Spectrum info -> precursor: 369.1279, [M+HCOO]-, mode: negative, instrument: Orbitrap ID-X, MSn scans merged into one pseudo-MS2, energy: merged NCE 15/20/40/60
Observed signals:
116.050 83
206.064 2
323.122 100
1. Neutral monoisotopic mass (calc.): 324.1296
2. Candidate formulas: C19H20N2OS (+0.2 ppm), C7H20F3N6O3P (+3.2 ppm), C10H20N4O8 (+4.9 ppm); 26 CHNOPSFCl formulas within 5 ppm
3. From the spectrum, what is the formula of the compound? C19H20N2OS
4. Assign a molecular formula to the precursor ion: C20H21N2O3S-
5. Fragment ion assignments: 323.122 C19H19N2OS-, 116.050 C8H6N-
6. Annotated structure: O=C(NCC1(c2ccsc2)CCCC1)c1cc2ccccc2[nH]1
